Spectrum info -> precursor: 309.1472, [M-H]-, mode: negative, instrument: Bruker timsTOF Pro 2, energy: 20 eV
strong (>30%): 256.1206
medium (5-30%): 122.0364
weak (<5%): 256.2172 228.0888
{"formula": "C16H18N6O", "smiles": "Cc1cc(NC(=O)c2ccc(NC3CC3)nc2)n(CCC#N)n1", "name": "N-[1-(2-cyanoethyl)-3-methyl-1H-pyrazol-5-yl]-6-(cyclopropylamino)pyridine-3-carboxamide"}
